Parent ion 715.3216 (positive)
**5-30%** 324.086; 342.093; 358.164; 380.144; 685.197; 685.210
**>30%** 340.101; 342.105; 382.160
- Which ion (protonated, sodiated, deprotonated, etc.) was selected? [2M+H]+
- what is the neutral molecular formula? C20H23NO5
- Fragment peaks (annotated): 358.164 C20H24NO5+; 324.086 C18H14NO5+
- Structure, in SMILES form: COc1cc(CCC(=O)NCc2ccc3c(c2)OCCO3)cc(OC)c1
- Record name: N-[(2,3-dihydro-1,4-benzodioxin-6-yl)methyl]-3-(3,5-dimethoxyphenyl)propanamide
- Which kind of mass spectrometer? Bruker timsTOF Pro 2
- CE: stepped 20/40/60 eV
- Collision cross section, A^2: 234.7
